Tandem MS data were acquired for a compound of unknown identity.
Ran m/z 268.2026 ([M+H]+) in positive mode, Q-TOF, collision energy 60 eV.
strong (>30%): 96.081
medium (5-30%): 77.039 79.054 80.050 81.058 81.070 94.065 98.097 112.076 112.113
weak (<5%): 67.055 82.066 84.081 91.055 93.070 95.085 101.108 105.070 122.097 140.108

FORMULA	C14H25N3O2
SMILES	CC1(C)C(=O)NCCN1C(=O)CC1CCCNCC1
